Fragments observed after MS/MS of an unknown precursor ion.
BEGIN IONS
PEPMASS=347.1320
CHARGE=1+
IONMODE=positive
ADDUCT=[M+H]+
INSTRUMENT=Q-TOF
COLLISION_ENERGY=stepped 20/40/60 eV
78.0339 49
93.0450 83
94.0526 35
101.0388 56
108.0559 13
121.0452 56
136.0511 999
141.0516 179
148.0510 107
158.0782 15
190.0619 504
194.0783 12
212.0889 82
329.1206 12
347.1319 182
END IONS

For [M+H]+ the neutral molecule weighs 347.1320 - 1.0073 = 346.1247.
Mass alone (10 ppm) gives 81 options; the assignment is C17H16F2N4O2, error +1.7 ppm, RDBE 11.
Breaking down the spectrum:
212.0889 C11H12F2NO+, loss of C6H5N3O
190.0619 C9H8N3O2+, loss of C8H9F2N
148.0510 C7H6N3O+, loss of C10H11F2NO
141.0516 C8H7F2+, loss of C9H10N4O2
136.0511 C6H6N3O+, loss of C11H11F2NO
121.0452 C8H6F+, loss of C9H11FN4O2
101.0388 C8H5+, loss of C9H12F2N4O2
78.0339 C5H4N+, loss of C12H13F2N3O2
Likely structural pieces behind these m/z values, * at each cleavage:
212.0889 *CCC(=O)NCCc1c(F)cccc1F
190.0619 *C(=O)CCn1nc2ccccn2c1=O
148.0510 *Cn1nc2ccccn2c1=O
141.0516 *CCc1c(F)cccc1F
Output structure O=C(CCn1nc2ccccn2c1=O)NCCc1c(F)cccc1F, formula C17H16F2N4O2.
